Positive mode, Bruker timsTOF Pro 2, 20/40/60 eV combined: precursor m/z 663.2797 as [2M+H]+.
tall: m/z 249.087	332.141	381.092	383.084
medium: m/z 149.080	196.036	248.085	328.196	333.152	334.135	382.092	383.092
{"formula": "C17H21N3O2S", "precursor_ion": "C34H43N6O4S2+", "rdbe": "9", "name": "3-(3-methoxyphenyl)-5-(oxan-4-ylsulfanyl)-4-(prop-2-en-1-yl)-4H-1,2,4-triazole", "smiles": "C=CCn1c(SC2CCOCC2)nnc1-c1cccc(OC)c1"}
